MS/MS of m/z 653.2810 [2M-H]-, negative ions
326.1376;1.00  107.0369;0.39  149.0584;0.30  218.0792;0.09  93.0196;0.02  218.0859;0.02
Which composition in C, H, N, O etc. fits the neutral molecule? C15H17N7O2. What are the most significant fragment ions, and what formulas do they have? 326.1376 C15H16N7O2-; 218.0792 C8H8N7O-; 149.0584 C5H5N6-; 107.0369 C4H3N4-. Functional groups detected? amide; alcohol; benzene ring. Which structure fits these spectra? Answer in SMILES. C(c1ccccc1)C(CO)NC(=O)c1nc(C)n(-c2nnc[nH]2)n1. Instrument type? Bruker timsTOF Pro 2. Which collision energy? 60 eV. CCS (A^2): 248.9.
